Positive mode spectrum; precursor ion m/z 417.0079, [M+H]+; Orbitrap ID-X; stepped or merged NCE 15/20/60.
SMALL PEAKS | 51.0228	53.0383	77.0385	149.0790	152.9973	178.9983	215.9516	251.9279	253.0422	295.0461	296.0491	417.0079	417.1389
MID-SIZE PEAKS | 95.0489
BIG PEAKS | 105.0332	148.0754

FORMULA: C16H14Cl2N2O5S
DIAGNOSTIC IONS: 105.0332 = benzoyl
RDBE: 10
CLASS: Benzene and substituted derivatives / Benzoic acids and derivatives
SMILES: NS(=O)(=O)c1cc(C(=O)OCCNC(=O)c2ccccc2)c(Cl)cc1Cl
